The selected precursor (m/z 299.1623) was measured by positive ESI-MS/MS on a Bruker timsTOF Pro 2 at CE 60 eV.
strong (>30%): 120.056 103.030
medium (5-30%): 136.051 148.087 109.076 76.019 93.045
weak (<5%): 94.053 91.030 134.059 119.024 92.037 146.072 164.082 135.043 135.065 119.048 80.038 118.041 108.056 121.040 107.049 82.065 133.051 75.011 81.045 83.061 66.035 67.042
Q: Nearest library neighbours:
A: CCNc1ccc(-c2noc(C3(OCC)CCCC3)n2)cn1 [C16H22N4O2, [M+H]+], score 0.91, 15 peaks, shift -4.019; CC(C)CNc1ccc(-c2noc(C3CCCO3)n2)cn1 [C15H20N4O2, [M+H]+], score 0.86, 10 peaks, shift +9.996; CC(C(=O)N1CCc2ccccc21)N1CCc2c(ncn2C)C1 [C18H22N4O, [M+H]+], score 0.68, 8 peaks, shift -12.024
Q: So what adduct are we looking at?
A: [M+H]+
Q: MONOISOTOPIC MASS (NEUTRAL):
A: 298.1542
Q: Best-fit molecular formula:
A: C15H18N6O
Q: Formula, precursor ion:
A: C15H19N6O+
Q: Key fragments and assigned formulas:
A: 148.087 C8H10N3+; 120.056 C6H6N3+; 109.076 C6H9N2+; 103.030 C6H3N2+; 94.053 C5H6N2+; 93.045 C5H5N2+; 91.030 C5H3N2+; 76.019 C5H2N+
Q: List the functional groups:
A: pyridine, pyrazole
Q: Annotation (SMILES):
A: CCNc1ccc(-c2noc(C(C)c3cnn(C)c3)n2)cn1
Q: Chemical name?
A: N-ethyl-5-{5-[1-(1-methyl-1H-pyrazol-4-yl)ethyl]-1,2,4-oxadiazol-3-yl}pyridin-2-amine
